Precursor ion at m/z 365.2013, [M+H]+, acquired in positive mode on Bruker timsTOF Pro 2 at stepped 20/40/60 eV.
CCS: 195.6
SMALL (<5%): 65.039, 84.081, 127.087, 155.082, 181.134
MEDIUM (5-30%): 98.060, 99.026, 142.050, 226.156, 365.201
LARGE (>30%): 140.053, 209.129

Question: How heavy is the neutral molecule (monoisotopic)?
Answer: 364.1933
Question: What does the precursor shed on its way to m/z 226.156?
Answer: C7H9NS
Question: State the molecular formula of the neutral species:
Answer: C18H28N4O2S
Question: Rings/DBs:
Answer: 7
Question: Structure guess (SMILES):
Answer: Cc1nc(C)c(C(C)NC(=O)C2CCCN(C(=O)N3CCCC3)C2)s1
Question: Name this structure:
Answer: N-[1-(2,4-dimethyl-1,3-thiazol-5-yl)ethyl]-1-(pyrrolidine-1-carbonyl)piperidine-3-carboxamide
